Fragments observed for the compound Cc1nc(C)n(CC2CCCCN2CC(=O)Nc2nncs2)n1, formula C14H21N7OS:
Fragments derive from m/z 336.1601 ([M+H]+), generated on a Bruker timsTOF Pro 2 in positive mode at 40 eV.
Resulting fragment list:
strong (>30%): 110.0973 138.0922
medium (5-30%): 239.0966 126.0927 207.1608 211.1032 98.0973 82.0663
CCS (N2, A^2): 174.7
